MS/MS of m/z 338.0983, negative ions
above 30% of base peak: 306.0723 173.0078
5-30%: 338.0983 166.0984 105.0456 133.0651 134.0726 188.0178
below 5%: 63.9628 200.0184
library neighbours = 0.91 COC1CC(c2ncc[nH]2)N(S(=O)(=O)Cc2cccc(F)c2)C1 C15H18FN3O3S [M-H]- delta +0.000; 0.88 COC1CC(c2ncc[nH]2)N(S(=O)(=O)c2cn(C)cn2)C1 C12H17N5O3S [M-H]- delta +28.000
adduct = [M-H]-
formula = C15H18FN3O3S
fragments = 306.0723 C14H13FN3O2S-, 173.0078 C7H6FO2S-, 166.0984 C8H12N3O-
neutral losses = CH4O (methanol) to 306.0723
smiles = COC1CC(c2ncc[nH]2)N(S(=O)(=O)Cc2ccc(F)cc2)C1
instrument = Bruker timsTOF Pro 2
collision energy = 20 eV
ccs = 170.4
